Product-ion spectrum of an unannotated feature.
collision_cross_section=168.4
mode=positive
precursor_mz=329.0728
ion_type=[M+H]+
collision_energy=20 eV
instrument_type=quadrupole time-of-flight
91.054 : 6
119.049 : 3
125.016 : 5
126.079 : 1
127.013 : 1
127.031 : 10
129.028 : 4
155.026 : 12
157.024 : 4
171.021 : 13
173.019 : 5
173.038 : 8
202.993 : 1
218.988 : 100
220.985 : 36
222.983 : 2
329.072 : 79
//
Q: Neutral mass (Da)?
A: 328.0648
Q: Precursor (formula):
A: C14H18ClN2O3S+
Q: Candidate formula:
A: C14H17ClN2O3S
Q: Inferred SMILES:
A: COc1cc(C)c(Cl)cc1S(=O)(=O)n1ccnc1C(C)C
